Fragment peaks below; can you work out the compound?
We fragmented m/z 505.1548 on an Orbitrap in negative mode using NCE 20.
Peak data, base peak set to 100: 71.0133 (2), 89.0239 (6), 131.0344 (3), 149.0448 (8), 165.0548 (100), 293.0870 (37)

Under [M+HCOO]-, neutral M equals 505.1548 - 44.9982 = 460.1566 Da.
Exam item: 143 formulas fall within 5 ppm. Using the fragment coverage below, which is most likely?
C13H25FN6O11 +0.1 ppm, 100%
C19H31F3O5S2 +0.2 ppm, 100%
C17H20N10O6 -0.3 ppm, 100%
C20H28O12 -3.2 ppm, 100%
Rather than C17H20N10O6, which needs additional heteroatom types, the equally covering C20H28O12 is selected (-3.2 ppm, RDBE 7).
With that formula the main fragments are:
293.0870 C11H17O9-, loss of C10H12O5
165.0548 C9H9O3-, loss of C12H20O11
149.0448 C5H9O5-, loss of C16H20O9
89.0239 C3H5O3-, loss of C18H24O11
Here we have Paeonolide, C20H28O12, whose SMILES is COc1ccc(C(C)=O)c(OC2OC(COC3OCC(O)C(O)C3O)C(O)C(O)C2O)c1.
Compound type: Organic oxygen compounds > Organooxygen compounds
